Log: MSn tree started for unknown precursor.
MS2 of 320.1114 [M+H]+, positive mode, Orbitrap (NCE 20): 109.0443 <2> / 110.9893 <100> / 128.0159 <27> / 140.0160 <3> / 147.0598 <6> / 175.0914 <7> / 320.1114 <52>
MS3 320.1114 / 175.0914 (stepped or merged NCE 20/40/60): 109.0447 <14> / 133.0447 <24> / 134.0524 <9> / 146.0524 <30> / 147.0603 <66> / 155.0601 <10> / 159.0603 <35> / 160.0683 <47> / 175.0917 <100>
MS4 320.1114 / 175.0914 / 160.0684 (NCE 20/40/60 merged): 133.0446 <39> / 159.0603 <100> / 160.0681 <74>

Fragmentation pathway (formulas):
C17H19FNO2S+, minus C5H7NO2S gives C12H12F+, minus CH3 gives C11H9F+
formula	C17H18FNO2S
smiles	O=C(NCC1(c2ccc(F)cc2)CCOCC1)c1ccsc1
